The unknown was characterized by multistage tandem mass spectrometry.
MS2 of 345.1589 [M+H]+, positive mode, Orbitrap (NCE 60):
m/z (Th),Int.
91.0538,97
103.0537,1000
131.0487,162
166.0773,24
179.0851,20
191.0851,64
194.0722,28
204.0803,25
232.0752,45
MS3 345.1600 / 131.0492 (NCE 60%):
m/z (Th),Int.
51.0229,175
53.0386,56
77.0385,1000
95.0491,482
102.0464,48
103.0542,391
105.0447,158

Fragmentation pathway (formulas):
C22H21N2O2+, minus C13H14N2O gives C9H7O+
Formula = C22H20N2O2
Smiles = NC(=O)c1ccccc1NC(=O)c1ccccc1CCc1ccccc1
